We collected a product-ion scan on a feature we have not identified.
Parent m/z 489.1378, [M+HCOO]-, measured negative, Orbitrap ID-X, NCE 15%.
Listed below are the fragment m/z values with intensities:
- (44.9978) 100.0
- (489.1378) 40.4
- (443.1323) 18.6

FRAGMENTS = 443.1323 C24H24FO5S-
NEUTRAL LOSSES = CH2O2 (formic acid from the adduct) to 443.1323
FORMULA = C24H25FO5S
CLASS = Organooxygen compounds / Carbohydrates and carbohydrate conjugates
GROUPS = alcohol, benzene ring, thiophene, aryl fluoride
SMILES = Cc1ccc(C2OC(CO)C(O)C(O)C2O)cc1Cc1ccc(-c2ccc(F)cc2)s1
NAME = Canagliflozin
